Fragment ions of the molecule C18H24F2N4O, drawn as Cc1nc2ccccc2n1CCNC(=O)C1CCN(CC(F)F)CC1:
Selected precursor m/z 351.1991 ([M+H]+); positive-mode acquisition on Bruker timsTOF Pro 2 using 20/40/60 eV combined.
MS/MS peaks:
DOMINANT, over 30%: m/z 133.077 158.079 [C8H10F2N+] 219.131 [C10H17F2N2O+] 351.200 [C18H25F2N4O+]
INTERMEDIATE, 5 to 30%: m/z 94.066 112.077 [C6H10NO+] 146.079 [C7H10F2N+] 174.097 [C8H12F2N2+]
